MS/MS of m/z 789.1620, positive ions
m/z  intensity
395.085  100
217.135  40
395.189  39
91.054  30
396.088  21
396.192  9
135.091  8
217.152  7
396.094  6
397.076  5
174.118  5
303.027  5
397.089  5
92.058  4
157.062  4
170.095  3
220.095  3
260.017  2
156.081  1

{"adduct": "[2M+H]+", "formula": "C18H19ClN2O4S", "fragments": "91.054 C7H7+", "smiles": "O=C(NCc1ccccc1)C1CN(S(=O)(=O)c2ccccc2Cl)CCO1", "name": "N-benzyl-4-(2-chlorobenzenesulfonyl)morpholine-2-carboxamide", "instrument": "Bruker timsTOF Pro 2", "collision_energy": "stepped 20/40/60 eV"}
